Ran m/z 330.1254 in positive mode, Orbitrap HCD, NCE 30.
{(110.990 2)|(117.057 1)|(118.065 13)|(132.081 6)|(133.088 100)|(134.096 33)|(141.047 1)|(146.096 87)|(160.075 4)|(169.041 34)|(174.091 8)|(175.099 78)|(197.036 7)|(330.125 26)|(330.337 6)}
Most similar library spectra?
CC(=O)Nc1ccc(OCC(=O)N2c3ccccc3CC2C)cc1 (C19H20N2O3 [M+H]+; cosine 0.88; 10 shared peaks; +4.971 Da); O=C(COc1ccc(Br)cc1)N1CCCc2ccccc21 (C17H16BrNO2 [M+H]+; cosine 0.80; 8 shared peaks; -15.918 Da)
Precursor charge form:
[M+H]+
What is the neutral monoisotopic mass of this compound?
329.1183
Candidate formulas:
C19H20ClNO2 (-0.4 ppm), C11H22Cl2FN5O (-1.3 ppm), C14H20ClF4NO (+3.6 ppm); 26 CHNOPSFCl formulas within 5 ppm
Elemental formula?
C19H20ClNO2
Best-matching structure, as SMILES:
c12ccccc1CC(C)N2C(=O)COc1cc(C)c(Cl)c(C)c1
